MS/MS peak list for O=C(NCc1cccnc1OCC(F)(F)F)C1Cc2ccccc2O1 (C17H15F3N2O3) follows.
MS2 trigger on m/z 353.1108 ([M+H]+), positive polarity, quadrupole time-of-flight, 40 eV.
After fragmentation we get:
major (over 30%) at m/z 92.0503 190.0479 [C8H7F3NO+].
moderate (5 to 30%) at m/z 91.0549 119.0497 123.0558 [C6H7N2O+] 162.0532 [C7H7F3N+].
minor (up to 5%) at m/z 108.0451 110.0405 178.0480 [C7H7F3NO+].
Ion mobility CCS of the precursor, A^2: 173.9
